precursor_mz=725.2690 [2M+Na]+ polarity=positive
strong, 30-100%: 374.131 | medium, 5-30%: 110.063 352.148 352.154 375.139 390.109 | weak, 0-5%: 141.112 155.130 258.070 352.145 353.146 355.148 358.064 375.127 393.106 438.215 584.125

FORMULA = C20H21N3OS
GROUPS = methoxy, thioether, benzene ring
SMILES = CCn1c(SC2Cc3ccccc3C2)nnc1-c1ccccc1OC
INSTRUMENT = Bruker timsTOF Pro 2
COLLISION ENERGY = 40 eV
CCS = 262.4
